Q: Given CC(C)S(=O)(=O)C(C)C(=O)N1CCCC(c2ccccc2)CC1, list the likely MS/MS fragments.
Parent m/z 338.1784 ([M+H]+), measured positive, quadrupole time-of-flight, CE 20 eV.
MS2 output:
strong (>30%): 338.1793 [C18H28NO3S+] 232.1698 [C15H22NO+] 231.1622 [C15H21NO+]
medium (5-30%): 202.1233 [C13H16NO+] 230.1545 [C15H20NO+]
weak (<5%): 278.1209 [C15H20NO2S+] 296.1313 [C15H22NO3S+] 216.1386 [C14H18NO+] 140.1073 [C8H14NO+] 174.1279 [C12H16N+] 114.0916 [C6H12NO+] 176.1436 [C12H18N+]
Ion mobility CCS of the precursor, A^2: 178.2
